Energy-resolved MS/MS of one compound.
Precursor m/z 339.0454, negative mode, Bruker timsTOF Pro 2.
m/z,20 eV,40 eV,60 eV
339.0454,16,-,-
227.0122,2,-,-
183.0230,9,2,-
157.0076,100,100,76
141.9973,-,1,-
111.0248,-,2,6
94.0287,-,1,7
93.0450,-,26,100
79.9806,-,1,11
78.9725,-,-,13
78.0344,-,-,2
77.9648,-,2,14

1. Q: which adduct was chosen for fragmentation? [M-H]-
2. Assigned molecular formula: C14H13FN2O5S
3. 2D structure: O=C(O)C(CNS(=O)(=O)c1cccnc1)Oc1ccc(F)cc1
